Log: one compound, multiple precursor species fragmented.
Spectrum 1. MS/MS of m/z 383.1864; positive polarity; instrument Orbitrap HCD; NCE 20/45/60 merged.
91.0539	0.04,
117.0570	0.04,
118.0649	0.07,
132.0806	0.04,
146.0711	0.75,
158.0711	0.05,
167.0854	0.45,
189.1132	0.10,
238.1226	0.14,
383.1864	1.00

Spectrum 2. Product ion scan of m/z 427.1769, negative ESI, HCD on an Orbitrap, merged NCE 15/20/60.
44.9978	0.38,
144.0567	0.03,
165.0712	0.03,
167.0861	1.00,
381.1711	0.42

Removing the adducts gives 382.1791 from 383.1864 as [M+H]+, 382.1787 from 427.1769 as [M+HCOO]-.
formula	C24H22N4O
fragments	from the [M+HCOO]- precursor, 381.1711 C24H21N4O-; 167.0861 C13H11-
smiles	c1cncc(-c2cnn(CCNC(=O)C(c3ccccc3)c3ccccc3)c2)c1
